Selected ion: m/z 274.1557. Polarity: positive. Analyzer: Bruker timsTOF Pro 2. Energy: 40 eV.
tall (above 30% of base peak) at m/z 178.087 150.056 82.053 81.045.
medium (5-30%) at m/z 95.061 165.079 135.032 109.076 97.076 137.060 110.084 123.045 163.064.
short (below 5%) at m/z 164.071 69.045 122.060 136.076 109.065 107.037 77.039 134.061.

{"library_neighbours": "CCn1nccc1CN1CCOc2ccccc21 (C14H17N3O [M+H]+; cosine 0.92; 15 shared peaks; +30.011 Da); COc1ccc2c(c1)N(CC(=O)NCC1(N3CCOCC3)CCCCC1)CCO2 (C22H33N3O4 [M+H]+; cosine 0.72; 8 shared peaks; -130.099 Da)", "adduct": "[M+H]+", "formula": "C15H19N3O2", "fragments": "178.087 C10H12NO2+; 150.056 C8H8NO2+; 95.061 C5H7N2+; 82.053 C4H6N2+; 81.045 C4H5N2+", "smiles": "CCn1nccc1CN1CCOc2ccc(OC)cc21", "name": "4-[(1-ethyl-1H-pyrazol-5-yl)methyl]-6-methoxy-3,4-dihydro-2H-1,4-benzoxazine"}
